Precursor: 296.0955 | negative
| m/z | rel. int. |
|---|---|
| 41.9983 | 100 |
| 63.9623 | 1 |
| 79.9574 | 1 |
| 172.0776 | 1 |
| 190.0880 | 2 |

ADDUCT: [M-H]-
NEUTRAL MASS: 297.1035
FORMULA: C14H19NO4S
FRAGMENTS: 41.9983 CNO-
SMILES: CC(C)S(=O)(=O)NC(=O)c1ccc2c(c1)C(C)(C)CO2
INSTRUMENT: Orbitrap ID-X
COLLISION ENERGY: NCE 60%
